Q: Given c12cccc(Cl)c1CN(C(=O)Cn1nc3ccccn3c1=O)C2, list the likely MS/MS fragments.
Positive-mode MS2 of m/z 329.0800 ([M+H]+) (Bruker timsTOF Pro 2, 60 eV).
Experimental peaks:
mz = 152.027; 148.051; 139.031; 120.032; 117.058; 92.038; 78.035
I = 14; 17; 8; 18; 29; 17; 100
label = C8H7ClN+; C7H6N3O+; C8H8Cl+; -; C8H7N+; -; -
